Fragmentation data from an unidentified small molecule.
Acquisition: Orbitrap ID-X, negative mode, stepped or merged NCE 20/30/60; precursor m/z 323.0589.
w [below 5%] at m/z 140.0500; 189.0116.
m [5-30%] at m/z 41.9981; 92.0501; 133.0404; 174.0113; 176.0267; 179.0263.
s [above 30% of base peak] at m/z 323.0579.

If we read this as [M-H]-, the neutral should be 323.0589 + 1.0073 = 324.0662 Da.
Of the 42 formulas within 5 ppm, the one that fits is C18H13ClN2O2 (-1.2 ppm, RDBE 13).
Identify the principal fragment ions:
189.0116 C11H6ClO-, loss of C7H6N2O
176.0267 C10H7ClN-, loss of C8H5NO2
174.0113 C10H5ClN-, loss of C8H7NO2
140.0500 C10H6N-, loss of C8H6ClNO2
133.0404 C7H5N2O-, loss of C11H7ClO
92.0501 C6H6N-, loss of C12H6ClNO2
41.9981 CNO-, loss of C17H12ClNO; cyanate
Matched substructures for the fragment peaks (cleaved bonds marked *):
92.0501 *N(*)c1ccccc1
Pretty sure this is CPYPP, C18H13ClN2O2, SMILES O=C1NN(c2ccccc2)C(=O)C1=CC=Cc1ccccc1Cl.
